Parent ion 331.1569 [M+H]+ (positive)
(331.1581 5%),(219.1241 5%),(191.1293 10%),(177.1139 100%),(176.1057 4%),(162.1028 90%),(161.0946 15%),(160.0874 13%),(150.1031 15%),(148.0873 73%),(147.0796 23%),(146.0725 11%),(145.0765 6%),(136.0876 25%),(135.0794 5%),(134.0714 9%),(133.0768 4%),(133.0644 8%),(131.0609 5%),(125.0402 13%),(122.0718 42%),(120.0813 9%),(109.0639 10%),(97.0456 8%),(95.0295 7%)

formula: C17H19FN4O2
precursor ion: C17H20FN4O2+
smiles: Nc1nccc(C2CCCN(C(=O)COc3ccc(F)cc3)C2)n1
instrument: Bruker timsTOF Pro 2
collision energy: 40 eV
ccs: 171.5
